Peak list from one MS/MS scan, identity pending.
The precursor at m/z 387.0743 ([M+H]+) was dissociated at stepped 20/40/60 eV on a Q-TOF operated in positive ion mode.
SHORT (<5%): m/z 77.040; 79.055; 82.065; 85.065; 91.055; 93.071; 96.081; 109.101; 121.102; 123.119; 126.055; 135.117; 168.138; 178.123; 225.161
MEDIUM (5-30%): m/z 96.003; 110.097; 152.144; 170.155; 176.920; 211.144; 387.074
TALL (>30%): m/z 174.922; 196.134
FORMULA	C16H23BrN2O2S
SMILES	O=C(NCc1ccc(Br)s1)N1CCC(C2CCCCO2)CC1
